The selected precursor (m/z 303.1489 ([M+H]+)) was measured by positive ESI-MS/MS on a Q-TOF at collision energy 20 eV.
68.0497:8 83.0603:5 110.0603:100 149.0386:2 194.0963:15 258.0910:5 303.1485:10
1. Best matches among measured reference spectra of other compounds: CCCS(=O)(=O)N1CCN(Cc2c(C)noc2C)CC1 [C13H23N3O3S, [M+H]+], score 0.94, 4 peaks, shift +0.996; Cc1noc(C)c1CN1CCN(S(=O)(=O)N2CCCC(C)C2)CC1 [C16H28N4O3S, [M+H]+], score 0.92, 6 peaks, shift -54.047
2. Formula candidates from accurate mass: C12H22N4O3S (+1.2 ppm), C10H24FN2O5P (+3.1 ppm), C13H23N2O4P (+6.9 ppm); 31 CHNOPSFCl formulas within 10 ppm
3. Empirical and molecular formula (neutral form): C12H22N4O3S
4. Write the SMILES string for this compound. N(C)(C)S(=O)(=O)N1CCN(Cc2c(C)noc2C)CC1
